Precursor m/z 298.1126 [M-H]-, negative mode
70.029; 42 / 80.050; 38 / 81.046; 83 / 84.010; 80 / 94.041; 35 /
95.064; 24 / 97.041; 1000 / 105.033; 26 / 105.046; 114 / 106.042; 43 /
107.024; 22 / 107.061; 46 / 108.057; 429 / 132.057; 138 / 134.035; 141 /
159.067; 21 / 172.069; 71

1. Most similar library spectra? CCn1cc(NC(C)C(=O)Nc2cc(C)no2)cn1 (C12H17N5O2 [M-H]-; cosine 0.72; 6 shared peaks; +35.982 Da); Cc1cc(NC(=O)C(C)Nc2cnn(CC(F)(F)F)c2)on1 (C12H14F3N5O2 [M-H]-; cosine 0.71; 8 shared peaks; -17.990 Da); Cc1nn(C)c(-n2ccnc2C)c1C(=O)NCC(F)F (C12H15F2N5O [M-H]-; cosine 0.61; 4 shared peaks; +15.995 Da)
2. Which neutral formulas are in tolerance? C12H15F2N5O2 (+1.7 ppm), C14H21NO4S (+2.5 ppm), C16H23Cl2N (-2.9 ppm), C12H23F2NOS2 (+3.2 ppm), C12H24ClFNO2P (-6.2 ppm); 28 CHNOPSFCl formulas within 10 ppm
3. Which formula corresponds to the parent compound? C12H15F2N5O2
4. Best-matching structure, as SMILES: Cc1cc(NC(=O)C(C)Nc2cnn(CC(F)F)c2)on1
5. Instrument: Bruker timsTOF Pro 2
6. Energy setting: 40 eV
7. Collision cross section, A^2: 171.8
